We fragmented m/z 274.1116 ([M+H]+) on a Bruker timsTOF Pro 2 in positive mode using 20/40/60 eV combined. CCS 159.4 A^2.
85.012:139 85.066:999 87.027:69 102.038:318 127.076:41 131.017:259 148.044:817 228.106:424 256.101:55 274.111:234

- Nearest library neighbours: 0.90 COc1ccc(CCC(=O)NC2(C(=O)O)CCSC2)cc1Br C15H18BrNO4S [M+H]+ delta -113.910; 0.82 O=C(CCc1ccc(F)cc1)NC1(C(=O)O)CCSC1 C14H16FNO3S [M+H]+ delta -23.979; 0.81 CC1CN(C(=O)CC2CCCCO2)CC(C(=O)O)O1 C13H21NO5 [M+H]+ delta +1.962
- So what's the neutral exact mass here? 273.1035
- what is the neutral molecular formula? C12H19NO4S
- Candidate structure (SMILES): O=C(CC1CCCCO1)NC1(C(=O)O)CCSC1
